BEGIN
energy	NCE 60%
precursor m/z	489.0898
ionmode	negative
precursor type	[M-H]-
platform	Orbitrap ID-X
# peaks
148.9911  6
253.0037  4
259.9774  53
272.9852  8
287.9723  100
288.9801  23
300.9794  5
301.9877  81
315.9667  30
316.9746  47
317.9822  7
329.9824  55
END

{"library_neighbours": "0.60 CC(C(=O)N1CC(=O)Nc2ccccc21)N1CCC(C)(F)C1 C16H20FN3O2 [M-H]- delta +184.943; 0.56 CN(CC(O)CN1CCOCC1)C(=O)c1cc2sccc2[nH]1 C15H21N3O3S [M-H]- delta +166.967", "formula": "C23H21Cl2FN4O3", "class": "Diazanaphthalenes / Benzodiazines", "name": "Poziotinib", "smiles": "C=CC(=O)N1CCC(Oc2cc3c(Nc4ccc(Cl)c(Cl)c4F)ncnc3cc2OC)CC1"}
